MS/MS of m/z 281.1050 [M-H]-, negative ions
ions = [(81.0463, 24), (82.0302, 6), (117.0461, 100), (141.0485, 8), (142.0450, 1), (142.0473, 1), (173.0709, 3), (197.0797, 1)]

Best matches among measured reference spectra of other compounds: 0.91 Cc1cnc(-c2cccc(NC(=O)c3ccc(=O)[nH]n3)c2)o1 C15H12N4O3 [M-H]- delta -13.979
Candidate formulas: C15H14N4O2 (+2.1 ppm), C11H19FO7 (+2.8 ppm), C15H22OS2 (+3.8 ppm); 26 CHNOPSFCl formulas within 10 ppm
Elemental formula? C15H14N4O2
Which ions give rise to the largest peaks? 82.0302 C4H4NO-; 81.0463 C4H5N2-
What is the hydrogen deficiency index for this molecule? 11
Suggested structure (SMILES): Cc1cc(C(=O)Nc2cccc(-c3ncc(C)o3)c2)[nH]n1
What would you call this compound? 3-methyl-N-[3-(5-methyl-1,3-oxazol-2-yl)phenyl]-1H-pyrazole-5-carboxamide
MS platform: Bruker timsTOF Pro 2
CE: 60 eV
Collision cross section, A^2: 173.6
